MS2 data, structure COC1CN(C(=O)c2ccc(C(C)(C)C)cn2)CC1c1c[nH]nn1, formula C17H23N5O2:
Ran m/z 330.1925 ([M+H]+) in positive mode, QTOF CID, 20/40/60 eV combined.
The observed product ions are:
107.0608 7 C6H7N2+
108.0686 19 C6H8N2+
134.0967 95 C9H12N+
152.1072 8
162.0916 25 C10H12NO+
191.1183 15 C11H15N2O+
236.1185 7
252.1501 18
270.1595 14
285.1607 12
302.1866 9
330.1929 100 C17H24N5O2+
